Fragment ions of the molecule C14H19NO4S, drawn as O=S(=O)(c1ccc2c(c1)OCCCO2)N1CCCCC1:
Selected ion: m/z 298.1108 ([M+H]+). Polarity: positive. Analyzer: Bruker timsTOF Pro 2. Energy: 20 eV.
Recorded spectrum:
(84.0816;8) C5H10N+
(149.0609;22) C9H9O2+
(165.0561;6)
(167.0716;2)
(177.0672;6)
(213.0221;100) C9H9O4S+
(298.1115;94) C14H20NO4S+
CCS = 165.5
